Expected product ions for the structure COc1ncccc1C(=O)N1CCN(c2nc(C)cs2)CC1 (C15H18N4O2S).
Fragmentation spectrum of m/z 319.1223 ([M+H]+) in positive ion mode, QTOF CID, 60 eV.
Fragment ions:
Intense, >30%	78.034 [C5H4N+] 136.040 [C7H6NO2+]
Moderate, 5-30%	80.050 [C5H6N+] 108.045 [C6H6NO+] 106.030 [C6H4NO+]
Faint, <5%	93.021
Collision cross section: 175.6
